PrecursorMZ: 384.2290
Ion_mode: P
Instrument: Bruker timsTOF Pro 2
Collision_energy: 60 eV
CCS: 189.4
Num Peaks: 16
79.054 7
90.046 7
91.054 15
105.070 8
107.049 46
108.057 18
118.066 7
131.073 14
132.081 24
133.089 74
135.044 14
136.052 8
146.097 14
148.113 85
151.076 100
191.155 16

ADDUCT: [M+H]+
NEUTRAL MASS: 383.2209
CANDIDATE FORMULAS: C20H34NO4P (-2.1 ppm), C22H29N3O3 (+2.2 ppm), C16H31F2N3O5 (-3.8 ppm), C17H35FNO5P (-5.1 ppm); 48 CHNOPSFCl formulas within 10 ppm
FORMULA: C22H29N3O3
SMILES: COc1ccc(CNC(=O)N2CCN(c3cccc(C)c3C)CC2)cc1OC
